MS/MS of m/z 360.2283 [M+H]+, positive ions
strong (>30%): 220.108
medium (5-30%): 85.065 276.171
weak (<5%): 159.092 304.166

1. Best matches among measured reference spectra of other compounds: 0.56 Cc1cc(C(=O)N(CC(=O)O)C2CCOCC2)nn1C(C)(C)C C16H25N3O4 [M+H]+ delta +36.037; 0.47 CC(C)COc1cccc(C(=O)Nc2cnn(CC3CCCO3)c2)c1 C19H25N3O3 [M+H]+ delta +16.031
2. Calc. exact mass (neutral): 359.2209
3. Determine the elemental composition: C20H29N3O3
4. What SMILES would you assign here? CC(Cc1cccc2c1cnn2C1CCCCO1)NC(=O)OC(C)(C)C
5. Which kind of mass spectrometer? Orbitrap ID-X
6. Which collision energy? 20% (normalized)
